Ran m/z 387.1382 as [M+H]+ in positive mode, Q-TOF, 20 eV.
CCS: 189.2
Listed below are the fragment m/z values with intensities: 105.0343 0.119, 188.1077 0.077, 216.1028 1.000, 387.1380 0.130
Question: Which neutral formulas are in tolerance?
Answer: C14H28Cl2N4O2S (-0.2 ppm), C20H19F5O2 (+1.0 ppm), C17H20F6O3 (-1.9 ppm), C20H22N2O4S (+2.3 ppm), C23H19ClN4 (+2.8 ppm); 140 CHNOPSFCl formulas within 10 ppm
Question: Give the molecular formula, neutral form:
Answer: C20H22N2O4S
Question: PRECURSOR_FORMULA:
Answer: C20H23N2O4S+
Question: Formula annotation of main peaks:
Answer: 216.1028 C13H14NO2+, 188.1077 C12H14NO+, 105.0343 C7H5O+
Question: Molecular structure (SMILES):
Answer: CS(=O)(=O)c1ccccc1NC(=O)C1CCCN(C(=O)c2ccccc2)C1
